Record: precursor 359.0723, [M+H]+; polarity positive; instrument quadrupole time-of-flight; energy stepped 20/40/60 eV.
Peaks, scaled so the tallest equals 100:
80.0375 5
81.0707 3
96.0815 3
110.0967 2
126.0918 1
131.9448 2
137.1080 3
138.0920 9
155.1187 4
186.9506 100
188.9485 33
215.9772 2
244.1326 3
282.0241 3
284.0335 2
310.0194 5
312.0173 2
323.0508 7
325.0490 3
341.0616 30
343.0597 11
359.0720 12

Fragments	341.0616 C13H18BrN4O2+, 323.0508 C13H16BrN4O+, 186.9506 C5H4BrN2O+, 138.0920 C8H12NO+, 80.0375 C4H4N2+
Neutral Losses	H2O (water) to 341.0616; H4O2 (two waters) to 323.0508
Formula	C13H19BrN4O3
Rdbe	6
Groups	amide; alcohol; piperidine; pyrazole; aryl bromide
Smiles	CNC(=O)CC1(O)CCCN(C(=O)c2nn(C)cc2Br)C1
